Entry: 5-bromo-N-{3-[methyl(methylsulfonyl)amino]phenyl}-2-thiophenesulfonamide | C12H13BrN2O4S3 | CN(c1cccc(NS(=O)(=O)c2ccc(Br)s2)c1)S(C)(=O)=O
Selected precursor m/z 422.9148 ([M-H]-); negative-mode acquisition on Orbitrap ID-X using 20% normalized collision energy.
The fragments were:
78.918  26
200.040  19
343.927  34
344.934  4
422.913  100 <C12H12BrN2O4S3->
